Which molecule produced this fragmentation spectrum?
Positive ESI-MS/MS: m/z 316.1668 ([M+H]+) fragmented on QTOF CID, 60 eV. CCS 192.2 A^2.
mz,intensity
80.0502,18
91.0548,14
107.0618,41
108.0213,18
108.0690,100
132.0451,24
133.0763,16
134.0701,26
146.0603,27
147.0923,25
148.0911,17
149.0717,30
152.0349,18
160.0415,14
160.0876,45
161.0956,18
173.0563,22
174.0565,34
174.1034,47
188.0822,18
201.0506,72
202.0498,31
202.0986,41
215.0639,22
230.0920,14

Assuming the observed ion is [M+H]+, M is 316.1668 - 1.0073 = 315.1595 Da.
We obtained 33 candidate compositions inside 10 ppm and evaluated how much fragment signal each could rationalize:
C10H21N9OS +1.7 ppm, 65%
C17H21N3O3 +3.9 ppm, 82%
C15H18FN7 -4.0 ppm, 65%
C11H22N7O2P +7.2 ppm, 67%
C10H18FN9O2 +8.8 ppm, 72%
Best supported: C17H21N3O3, mass error +3.9 ppm, RDBE 9.
So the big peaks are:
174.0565 C10H8NO2+, loss of C7H14N2O
160.0415 C9H6NO2+, loss of C8H16N2O
146.0603 C9H8NO+, loss of C8H14N2O2
134.0701 C7H8N3+, loss of C10H14O3
132.0451 C8H6NO+, loss of C9H16N2O2
108.0690 C6H8N2+, loss of C11H14NO3
107.0618 C6H7N2+, loss of C11H15NO3
The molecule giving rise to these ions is CCOc1cc(NC(=O)c2cc(C)nc(C)n2)cc(OCC)c1 (C17H21N3O3).
